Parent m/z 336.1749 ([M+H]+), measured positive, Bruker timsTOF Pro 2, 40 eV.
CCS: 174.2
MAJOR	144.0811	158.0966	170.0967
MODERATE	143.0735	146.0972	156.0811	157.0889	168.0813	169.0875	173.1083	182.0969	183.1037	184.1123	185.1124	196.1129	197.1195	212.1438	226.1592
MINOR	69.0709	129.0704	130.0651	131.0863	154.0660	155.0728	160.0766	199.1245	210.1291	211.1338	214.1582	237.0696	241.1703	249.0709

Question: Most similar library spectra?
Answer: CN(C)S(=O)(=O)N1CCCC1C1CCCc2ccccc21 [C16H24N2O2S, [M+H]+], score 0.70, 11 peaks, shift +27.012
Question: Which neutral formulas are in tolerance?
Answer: C10H25N9S2 (+0.6 ppm), C17H25N3O2S (+2.6 ppm), C12H23F2N7S (-8.2 ppm), C16H24F3NO3 (-9.6 ppm); 37 CHNOPSFCl formulas within 10 ppm
Question: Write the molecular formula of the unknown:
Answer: C17H25N3O2S
Question: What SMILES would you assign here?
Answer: Cc1cccc2[nH]cc(CCNS(=O)(=O)N(C)C(C)C3CC3)c12
